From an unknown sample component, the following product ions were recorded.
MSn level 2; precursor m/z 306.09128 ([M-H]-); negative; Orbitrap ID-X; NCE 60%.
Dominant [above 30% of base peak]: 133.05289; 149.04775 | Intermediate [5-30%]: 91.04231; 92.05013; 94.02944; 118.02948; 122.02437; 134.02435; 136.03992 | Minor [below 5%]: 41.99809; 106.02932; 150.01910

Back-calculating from [M-H]-, 306.09128 + 1.0073 yields a neutral mass of 307.0986 Da.
Mass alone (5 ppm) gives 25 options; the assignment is C14H17N3O3S, error -1.6 ppm, RDBE 8.
Explaining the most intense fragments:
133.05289 C8H7NO-, loss of C6H9N2O2S
118.02948 C7H4NO-, loss of C7H12N2O2S
92.05013 C6H6N-, loss of C8H10N2O3S
91.04231 C6H5N-, loss of C8H11N2O3S
Assigned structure CCc1nc(C)cn1S(=O)(=O)c1ccc(NC(C)=O)cc1; molecular formula C14H17N3O3S.
